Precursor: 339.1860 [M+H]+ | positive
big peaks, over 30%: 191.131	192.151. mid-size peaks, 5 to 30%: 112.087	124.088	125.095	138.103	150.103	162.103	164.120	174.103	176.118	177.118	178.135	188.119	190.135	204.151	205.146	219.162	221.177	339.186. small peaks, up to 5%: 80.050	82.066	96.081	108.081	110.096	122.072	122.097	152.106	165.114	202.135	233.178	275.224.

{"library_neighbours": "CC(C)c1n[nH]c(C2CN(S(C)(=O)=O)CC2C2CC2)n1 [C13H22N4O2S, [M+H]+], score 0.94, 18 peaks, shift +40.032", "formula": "C16H26N4O2S", "fragments": "205.146 C11H17N4+, 192.151 C11H18N3+, 191.131 C10H15N4+, 178.135 C10H16N3+, 176.118 C10H14N3+, 150.103 C8H12N3+, 138.103 C7H12N3+, 112.087 C5H10N3+", "groups": "sulfonamide, pyrrolidine", "smiles": "C=CCCS(=O)(=O)N1CC(c2nc(C(C)C)n[nH]2)C(C2CC2)C1", "instrument": "Bruker timsTOF Pro 2", "collision_energy": "40 eV", "ccs": "180.8"}
